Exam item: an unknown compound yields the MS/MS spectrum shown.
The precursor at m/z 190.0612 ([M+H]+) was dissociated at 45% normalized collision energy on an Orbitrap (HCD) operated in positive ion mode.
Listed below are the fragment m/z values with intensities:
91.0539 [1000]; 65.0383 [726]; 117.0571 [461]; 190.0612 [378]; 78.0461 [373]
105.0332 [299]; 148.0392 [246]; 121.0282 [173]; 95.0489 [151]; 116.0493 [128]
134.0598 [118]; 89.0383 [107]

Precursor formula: C9H8N3O2+
Which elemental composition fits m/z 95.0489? C6H7O+
Neutral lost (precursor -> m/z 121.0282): C2H3N3
Candidate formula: C9H7N3O2
Inferred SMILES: c1(-n2ccnn2)cccc(C(=O)O)c1
